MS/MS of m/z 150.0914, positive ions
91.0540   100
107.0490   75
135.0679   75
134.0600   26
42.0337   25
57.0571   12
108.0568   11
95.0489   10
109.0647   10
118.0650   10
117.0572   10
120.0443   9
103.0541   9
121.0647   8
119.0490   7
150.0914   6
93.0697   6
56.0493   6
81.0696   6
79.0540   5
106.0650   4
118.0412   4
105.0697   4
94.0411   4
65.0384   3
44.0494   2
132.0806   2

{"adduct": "[M+H-H2O]+", "candidate_formulas": "C9H13NO2 (+0.4 ppm)", "formula": "C9H13NO2", "fragments": "135.0679 C8H9NO+, 134.0600 C8H8NO+, 108.0568 C7H8O+, 107.0490 C7H7O+, 95.0489 C6H7O+, 91.0540 C7H7+, 57.0571 C3H7N+, 42.0337 C2H4N+", "diagnostic_ions": "91.0540 = benzyl/tropylium", "class": "Benzenoids > Phenols > 1-hydroxy-2-unsubstituted benzenoids", "np_class": "Alkaloids; Tyrosine alkaloids; Phenylethylamines", "groups": "phenol, alcohol, secondary amine, benzene ring", "smiles": "CNCC(O)c1ccc(O)cc1", "name": "(-)-Synephrine", "reported_from": "Citrus reticulata, Citrus deliciosa, Zanthoxylum fagara, Tetradium ruticarpum, among others", "instrument": "Orbitrap ID-X", "collision_energy": "45% (normalized)"}
